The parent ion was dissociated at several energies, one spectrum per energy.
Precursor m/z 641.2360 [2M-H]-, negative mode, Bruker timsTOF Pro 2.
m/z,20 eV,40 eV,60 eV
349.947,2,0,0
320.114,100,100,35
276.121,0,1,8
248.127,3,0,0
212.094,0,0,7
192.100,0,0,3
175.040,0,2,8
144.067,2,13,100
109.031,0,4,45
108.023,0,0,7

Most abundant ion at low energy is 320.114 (C16H18NO6-); at high energy it is 144.067 (C6H10NO3-).
FRAGMENTS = 320.114 C16H18NO6-; 144.067 C6H10NO3-; 109.031 C6H5O2-
FORMULA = C16H19NO6
SMILES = CC1Oc2ccccc2OC1C(=O)NC1(C(=O)O)CCOCC1
NAME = 4-(3-methyl-2,3-dihydro-1,4-benzodioxine-2-amido)oxane-4-carboxylic acid
